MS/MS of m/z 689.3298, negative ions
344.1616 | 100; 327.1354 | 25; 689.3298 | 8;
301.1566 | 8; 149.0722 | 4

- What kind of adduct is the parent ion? [2M-H]-
- What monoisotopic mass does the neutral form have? 345.1689
- MolecularFormula: C18H23N3O4
- Assign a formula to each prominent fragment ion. 344.1616 C18H22N3O4-; 327.1354 C18H19N2O4-; 301.1566 C17H21N2O3-; 149.0722 C8H9N2O-
- Which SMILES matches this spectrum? NC(=O)NCc1ccc(C(=O)N2C(C(=O)O)CC3CCCCC32)cc1
- Any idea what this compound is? 1-{4-[(carbamoylamino)methyl]benzoyl}-octahydro-1H-indole-2-carboxylic acid
- Instrument: Bruker timsTOF Pro 2
- Energy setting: stepped 20/40/60 eV
- CCS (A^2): 255.2
